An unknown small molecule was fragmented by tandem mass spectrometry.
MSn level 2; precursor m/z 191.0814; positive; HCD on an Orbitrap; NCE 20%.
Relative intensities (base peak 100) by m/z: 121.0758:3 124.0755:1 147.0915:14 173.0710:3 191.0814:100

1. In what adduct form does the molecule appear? [M+H]+
2. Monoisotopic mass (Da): 190.0742
3. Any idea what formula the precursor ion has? C10H11N2O2+
4. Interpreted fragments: 173.0710 C10H9N2O+; 147.0915 C9H11N2+
5. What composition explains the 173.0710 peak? C10H9N2O+
6. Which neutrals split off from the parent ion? H2O (water) to 173.0710, CO2 (carbon dioxide) to 147.0915
7. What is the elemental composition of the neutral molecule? C10H10N2O2
8. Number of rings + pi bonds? 7
9. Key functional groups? carboxylic acid, pyridine, pyrazole
10. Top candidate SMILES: Cc1nn2c(C)cccc2c1C(=O)O
11. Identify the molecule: 2,7-dimethylpyrazolo[1,5-a]pyridine-3-carboxylic acid
